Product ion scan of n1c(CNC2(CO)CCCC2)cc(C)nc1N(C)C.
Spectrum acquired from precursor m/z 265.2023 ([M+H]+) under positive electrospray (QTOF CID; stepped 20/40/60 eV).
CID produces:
W (up to 5%) at m/z 71.0605; 80.0504 [C5H6N+]; 94.0655 [C6H8N+]; 107.0609 [C6H7N2+]; 109.0764 [C6H9N2+]; 126.1029.
M (5 to 30%) at m/z 79.0542 [C6H7+]; 81.0700 [C6H9+]; 138.1029 [C7H12N3+].
S (over 30%) at m/z 150.1031 [C8H12N3+]; 167.1298 [C8H15N4+]; 265.2029 [C14H25N4O+].
